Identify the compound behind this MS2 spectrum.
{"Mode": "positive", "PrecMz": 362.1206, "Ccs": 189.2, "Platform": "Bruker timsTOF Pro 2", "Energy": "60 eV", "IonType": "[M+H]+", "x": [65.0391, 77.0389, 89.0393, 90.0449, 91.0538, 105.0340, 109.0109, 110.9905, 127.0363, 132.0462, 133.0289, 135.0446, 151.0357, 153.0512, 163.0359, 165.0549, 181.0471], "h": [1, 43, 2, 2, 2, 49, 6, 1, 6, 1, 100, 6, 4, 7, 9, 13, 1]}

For [M+H]+ the neutral molecule weighs 362.1206 - 1.0073 = 361.1133.
Elemental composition C19H17F2NO4 (+2.1 ppm, RDBE 11), picked from 90 formulas within 10 ppm.
Main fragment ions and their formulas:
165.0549 C9H9O3+, loss of C10H9F2NO
163.0359 C10H5F2+, loss of C9H13NO4
153.0512 C9H7F2+, loss of C10H11NO4
133.0289 C8H5O2+, loss of C11H13F2NO2
127.0363 C7H5F2+, loss of C12H13NO4
105.0340 C7H5O+, loss of C12H13F2NO3; benzoyl
77.0389 C6H5+, loss of C13H13F2NO4; phenyl
Annotation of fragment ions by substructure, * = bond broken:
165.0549 *Cc1ccc(OC)c(C(=O)O)c1
153.0512 *C1CC1c1ccc(F)c(F)c1
127.0363 *C(*)c1ccc(F)c(F)c1
105.0340 *c1ccc(OC)c(*)c1
We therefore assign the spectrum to COc1ccc(CNC(=O)C2CC2c2ccc(F)c(F)c2)cc1C(=O)O, a compound of formula C19H17F2NO4.
